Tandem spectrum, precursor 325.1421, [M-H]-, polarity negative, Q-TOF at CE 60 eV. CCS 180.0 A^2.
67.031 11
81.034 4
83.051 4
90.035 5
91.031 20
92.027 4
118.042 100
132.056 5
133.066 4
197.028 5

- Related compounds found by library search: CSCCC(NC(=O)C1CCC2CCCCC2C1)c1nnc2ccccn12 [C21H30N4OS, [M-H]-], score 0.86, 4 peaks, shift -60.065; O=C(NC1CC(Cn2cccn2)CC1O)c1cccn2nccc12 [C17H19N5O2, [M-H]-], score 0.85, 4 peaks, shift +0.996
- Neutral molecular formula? C16H18N6O2
- Exercise: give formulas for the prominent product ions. 118.042 C6H4N3-, 91.031 C5H3N2-, 90.035 C6H4N-, 83.051 C5H7O-, 81.034 C5H5O-, 67.031 C3H3N2-
- Give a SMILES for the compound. O=C(NC1CC(Cn2cccn2)CC1O)c1ccc2ncnn2c1
